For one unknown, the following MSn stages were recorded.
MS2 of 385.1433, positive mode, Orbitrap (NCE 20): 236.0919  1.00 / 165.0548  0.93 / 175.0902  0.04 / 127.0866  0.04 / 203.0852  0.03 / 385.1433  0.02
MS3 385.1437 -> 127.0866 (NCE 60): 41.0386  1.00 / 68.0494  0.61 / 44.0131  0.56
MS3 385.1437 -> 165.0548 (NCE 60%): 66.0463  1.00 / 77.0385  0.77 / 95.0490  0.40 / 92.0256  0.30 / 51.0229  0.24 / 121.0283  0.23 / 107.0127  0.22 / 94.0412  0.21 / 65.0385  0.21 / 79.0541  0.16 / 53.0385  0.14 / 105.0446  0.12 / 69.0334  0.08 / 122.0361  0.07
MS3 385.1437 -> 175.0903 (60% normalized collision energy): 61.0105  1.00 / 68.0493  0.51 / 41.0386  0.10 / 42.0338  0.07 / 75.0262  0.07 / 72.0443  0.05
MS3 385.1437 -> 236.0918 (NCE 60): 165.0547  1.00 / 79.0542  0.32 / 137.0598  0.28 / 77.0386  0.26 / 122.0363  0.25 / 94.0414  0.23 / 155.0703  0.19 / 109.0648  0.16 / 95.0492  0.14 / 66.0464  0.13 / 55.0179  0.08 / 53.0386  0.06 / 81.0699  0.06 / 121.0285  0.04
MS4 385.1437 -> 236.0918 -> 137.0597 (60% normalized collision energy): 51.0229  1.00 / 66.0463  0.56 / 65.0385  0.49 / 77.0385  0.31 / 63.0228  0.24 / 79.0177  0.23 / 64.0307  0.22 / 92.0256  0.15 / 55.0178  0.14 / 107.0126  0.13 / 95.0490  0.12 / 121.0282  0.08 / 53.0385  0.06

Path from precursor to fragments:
C17H25N2O6S+ -(C11H14O5S)-> C6H11N2O+
C17H25N2O6S+ -(C8H16N2O3S)-> C9H9O3+
C17H25N2O6S+ -(C10H10O5)-> C7H15N2OS+
C17H25N2O6S+ -(C5H11NO2S)-> C12H14NO4+ -(C4H5NO2)-> C8H9O2+
ADDUCT	[M+H]+
FORMULA	C17H24N2O6S
SMILES	c1(OC)cc(C(=O)NCCC(=O)NC(CCSC)C(=O)O)ccc1OC
